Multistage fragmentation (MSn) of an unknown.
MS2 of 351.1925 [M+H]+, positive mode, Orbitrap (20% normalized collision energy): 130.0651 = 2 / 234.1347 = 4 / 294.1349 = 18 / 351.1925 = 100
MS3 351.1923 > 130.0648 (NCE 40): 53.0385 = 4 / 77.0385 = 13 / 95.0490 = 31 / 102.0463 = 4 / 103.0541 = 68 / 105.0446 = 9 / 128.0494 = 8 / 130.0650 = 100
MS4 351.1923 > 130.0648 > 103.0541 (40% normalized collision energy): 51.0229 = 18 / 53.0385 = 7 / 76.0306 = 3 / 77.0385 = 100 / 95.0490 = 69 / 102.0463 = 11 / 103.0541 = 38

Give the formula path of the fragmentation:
C19H23N6O+ -(C10H15N5O)-> C9H8N+ -(CHN)-> C8H7+
FORMULA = C19H22N6O
SMILES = CN1CCN(c2cc(NC(=O)Cn3ccc4ccccc43)ncn2)CC1
